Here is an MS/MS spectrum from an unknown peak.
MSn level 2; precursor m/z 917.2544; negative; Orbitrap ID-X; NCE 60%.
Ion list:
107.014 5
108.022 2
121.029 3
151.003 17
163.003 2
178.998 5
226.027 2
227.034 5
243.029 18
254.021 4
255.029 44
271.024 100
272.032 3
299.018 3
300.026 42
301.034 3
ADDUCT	[M-H]-
PRECURSOR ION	C39H49O25-
FRAGMENTS	300.026 C15H8O7-, 271.024 C14H7O6-, 255.029 C14H7O5-
FORMULA	C39H50O25
CLASS	Flavonoids / Flavonoid glycosides
NP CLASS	Shikimates and Phenylpropanoids > Flavonoids > Flavonols
GROUPS	phenol, alcohol, glycoside, benzene ring
SMILES	CC1OC(OCC2OC(Oc3c(-c4ccc(O)c(O)c4)oc4cc(O)cc(O)c4c3=O)C(OC3OC(C)C(O)C(OC4OC(CO)C(O)C(O)C4O)C3O)C(O)C2O)C(O)C(O)C1O
REPORTED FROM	Monteverdia aquifolia
